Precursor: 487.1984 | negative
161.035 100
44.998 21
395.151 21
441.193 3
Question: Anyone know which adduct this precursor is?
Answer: [M+HCOO]-
Question: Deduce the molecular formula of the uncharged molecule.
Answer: C26H26N4O3
Question: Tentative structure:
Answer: c1c(C(CNC(=O)Nc2ccccc2C(=O)OCC)c2cccnc2)c2ccccc2n1C
Question: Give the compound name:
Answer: ETHYL 2-({[2-(1-METHYL-1H-INDOL-3-YL)-2-(PYRIDIN-3-YL)ETHYL]CARBAMOYL}AMINO)BENZOATE
Question: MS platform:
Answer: Orbitrap ID-X
Question: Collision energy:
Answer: NCE 20
